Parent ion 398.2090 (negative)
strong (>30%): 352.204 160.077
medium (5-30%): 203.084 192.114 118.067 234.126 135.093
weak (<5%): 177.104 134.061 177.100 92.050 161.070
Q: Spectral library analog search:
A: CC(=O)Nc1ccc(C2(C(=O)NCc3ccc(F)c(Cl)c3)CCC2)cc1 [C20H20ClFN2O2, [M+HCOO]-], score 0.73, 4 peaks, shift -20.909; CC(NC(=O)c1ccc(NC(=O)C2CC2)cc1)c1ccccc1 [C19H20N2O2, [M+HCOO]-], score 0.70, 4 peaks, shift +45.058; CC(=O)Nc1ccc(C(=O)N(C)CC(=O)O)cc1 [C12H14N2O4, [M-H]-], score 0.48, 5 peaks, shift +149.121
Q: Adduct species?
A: [M+HCOO]-
Q: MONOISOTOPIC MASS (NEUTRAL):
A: 353.2103
Q: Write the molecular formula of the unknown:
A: C21H27N3O2
Q: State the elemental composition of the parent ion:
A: C22H28N3O4-
Q: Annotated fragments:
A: 352.204 C21H26N3O2-; 234.126 C12H16N3O2-; 203.084 C11H11N2O2-; 192.114 C10H14N3O-; 160.077 C10H10NO-; 135.093 C8H11N2-; 118.067 C8H8N-
Q: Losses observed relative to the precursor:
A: CH2O2 (formic acid from the adduct) to 352.204
Q: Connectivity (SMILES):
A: CC(=O)Nc1cccc(C(C)NC(=O)N(C)C(C)c2ccc(C)cc2)c1
Q: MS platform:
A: Bruker timsTOF Pro 2
Q: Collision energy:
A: stepped 20/40/60 eV
Q: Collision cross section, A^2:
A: 199.7
